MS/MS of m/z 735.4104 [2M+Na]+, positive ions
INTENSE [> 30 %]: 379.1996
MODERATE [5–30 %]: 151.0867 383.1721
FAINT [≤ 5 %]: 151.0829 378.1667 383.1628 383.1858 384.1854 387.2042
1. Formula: C21H28N2O3
2. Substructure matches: amide; lactam; benzene ring
3. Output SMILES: CC(C)c1ccc2c(c1)C1(CCO2)CC1C(=O)N1CCCNC(=O)C1C
4. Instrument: Bruker timsTOF Pro 2
5. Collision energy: 60 eV
6. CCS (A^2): 283.0
